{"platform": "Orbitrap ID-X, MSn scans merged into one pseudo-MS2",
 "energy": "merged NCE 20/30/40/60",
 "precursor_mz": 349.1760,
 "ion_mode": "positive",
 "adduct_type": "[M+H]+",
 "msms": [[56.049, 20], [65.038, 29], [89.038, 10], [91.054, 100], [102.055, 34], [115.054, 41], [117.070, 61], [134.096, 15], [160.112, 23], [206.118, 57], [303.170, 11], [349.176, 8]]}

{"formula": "C18H24N2O5", "smiles": "CC(NC(CCc1ccccc1)C(=O)O)C(=O)N1CCCC1C(=O)O", "name": "Enalaprilat"}
